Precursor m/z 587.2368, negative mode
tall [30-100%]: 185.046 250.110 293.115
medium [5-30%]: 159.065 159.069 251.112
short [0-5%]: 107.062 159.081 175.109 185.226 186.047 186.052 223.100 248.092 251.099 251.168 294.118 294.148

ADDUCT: [2M-H]-
FORMULA: C15H14N6O
FRAGMENTS: 293.115 C15H13N6O-; 185.046 C9H5N4O-; 159.069 C8H7N4-
SMILES: C(=O)(Nc1cccc(-c2nnc[nH]2)c1)c1n[nH]c2c1CCC2
INSTRUMENT: Bruker timsTOF Pro 2
COLLISION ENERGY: 60 eV
CCS: 237.6
